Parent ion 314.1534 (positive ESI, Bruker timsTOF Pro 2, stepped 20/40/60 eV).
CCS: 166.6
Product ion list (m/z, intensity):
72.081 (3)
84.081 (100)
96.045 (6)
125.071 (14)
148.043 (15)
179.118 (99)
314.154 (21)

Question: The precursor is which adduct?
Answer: [M+H]+
Question: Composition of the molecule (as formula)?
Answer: C14H23N3O3S
Question: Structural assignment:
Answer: N#CCCCC(=O)N1CCC(S(=O)(=O)N2CCCC2)CC1
Question: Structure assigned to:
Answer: 5-oxo-5-[4-(pyrrolidine-1-sulfonyl)piperidin-1-yl]pentanenitrile
